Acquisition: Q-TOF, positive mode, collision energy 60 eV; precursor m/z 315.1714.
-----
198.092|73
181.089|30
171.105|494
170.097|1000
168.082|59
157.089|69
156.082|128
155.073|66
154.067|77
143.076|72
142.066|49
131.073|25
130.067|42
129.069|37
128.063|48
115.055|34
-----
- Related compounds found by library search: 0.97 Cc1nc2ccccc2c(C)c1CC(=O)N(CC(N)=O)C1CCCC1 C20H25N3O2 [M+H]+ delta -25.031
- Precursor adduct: [M+H]+
- Candidate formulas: C18H22N2O3 (+3.4 ppm), C13H28FO5P (-5.5 ppm), C14H26F3O2P (+6.0 ppm), C13H20F2N6O (-8.1 ppm), C11H27FN4OS2 (+9.8 ppm); 36 CHNOPSFCl formulas within 10 ppm
- Formula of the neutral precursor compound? C18H22N2O3
- Which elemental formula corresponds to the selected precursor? C18H23N2O3+
- Fragment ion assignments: 198.092 C13H12NO+, 171.105 C12H13N+, 170.097 C12H12N+, 156.082 C11H10N+, 154.067 C11H8N+
- Top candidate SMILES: c1(C)c(CC(=O)N2CC(O)CC(O)C2)c(C)nc2ccccc12
